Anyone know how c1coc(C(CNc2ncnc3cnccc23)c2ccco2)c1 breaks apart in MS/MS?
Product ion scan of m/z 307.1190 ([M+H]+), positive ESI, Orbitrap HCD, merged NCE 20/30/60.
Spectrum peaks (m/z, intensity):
peakList = [(55.0176,6),(79.0539,5,"C6H7+"),(80.0492,4,"C5H6N+"),(91.0540,2),(103.0539,3,"C8H7+"),(105.0696,14,"C8H9+"),(115.0540,7,"C9H7+"),(131.0476,18,"C7H5N3+"),(132.0556,7,"C7H6N3+"),(133.0640,11,"C9H9O+"),(147.0664,10,"C7H7N4+"),(159.0664,56,"C8H7N4+"),(160.0742,28,"C8H8N4+"),(161.0596,15,"C10H9O2+"),(184.0871,4),(210.0901,4),(211.0979,4,"C12H11N4+"),(212.0821,2),(239.0927,25,"C13H11N4O+"),(307.1187,100,"C17H15N4O2+")]
